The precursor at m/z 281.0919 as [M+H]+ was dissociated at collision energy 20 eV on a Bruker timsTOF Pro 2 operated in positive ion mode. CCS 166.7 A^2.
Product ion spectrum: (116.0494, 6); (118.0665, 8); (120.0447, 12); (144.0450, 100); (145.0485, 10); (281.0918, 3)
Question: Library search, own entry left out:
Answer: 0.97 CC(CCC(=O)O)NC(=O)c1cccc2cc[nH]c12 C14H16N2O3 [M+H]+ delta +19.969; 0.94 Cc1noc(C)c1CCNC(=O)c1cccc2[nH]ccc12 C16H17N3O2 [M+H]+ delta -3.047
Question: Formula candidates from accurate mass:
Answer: C16H12N2O3 (-0.6 ppm), C8H14ClFN6O2 (-1.6 ppm), C11H15F3N2OS (-3.9 ppm), C13H13FN2O4 (-4.7 ppm), C10H14F2N2O5 (-8.8 ppm); 36 CHNOPSFCl formulas within 10 ppm
Question: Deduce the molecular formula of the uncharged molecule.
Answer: C16H12N2O3
Question: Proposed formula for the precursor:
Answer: C16H13N2O3+
Question: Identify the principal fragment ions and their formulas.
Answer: 144.0450 C9H6NO+, 120.0447 C7H6NO+, 118.0665 C8H8N+, 116.0494 C8H6N+
Question: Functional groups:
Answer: carboxylic acid; amide; benzene ring; indole
Question: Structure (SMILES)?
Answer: O=C(O)c1ccc(NC(=O)c2cccc3cc[nH]c23)cc1
Question: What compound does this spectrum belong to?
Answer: 4-(1H-indole-7-amido)benzoic acid
